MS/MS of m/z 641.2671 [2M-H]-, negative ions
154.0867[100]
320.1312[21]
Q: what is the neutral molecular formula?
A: C17H20FNO4
Q: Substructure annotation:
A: carboxylic acid; amide; benzene ring; aryl fluoride
Q: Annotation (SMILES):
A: O=C(O)C(CNC(=O)C12CCCC1OCC2)c1ccc(F)cc1
Q: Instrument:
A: Bruker timsTOF Pro 2
Q: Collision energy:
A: 40 eV
Q: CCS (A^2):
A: 248.6
